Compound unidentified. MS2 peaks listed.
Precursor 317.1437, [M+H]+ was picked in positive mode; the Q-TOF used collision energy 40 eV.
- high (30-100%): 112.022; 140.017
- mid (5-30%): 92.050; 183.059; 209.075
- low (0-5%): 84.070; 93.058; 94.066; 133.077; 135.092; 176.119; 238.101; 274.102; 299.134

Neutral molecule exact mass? 316.1358
Assigned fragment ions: 209.075 C10H13N2OS+; 183.059 C8H11N2OS+; 140.017 C6H6NOS+; 112.022 C5H6NS+; 92.050 C6H6N+
Single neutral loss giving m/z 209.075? C6H8N2
Formula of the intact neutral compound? C16H20N4OS
Sum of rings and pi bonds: 9
Top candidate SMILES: n1ccccc1CN1CCN(C(=O)c2cnc(CC)s2)CC1
Exam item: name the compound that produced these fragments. 1-(2-ethyl-1,3-thiazole-5-carbonyl)-4-[(pyridin-2-yl)methyl]piperazine
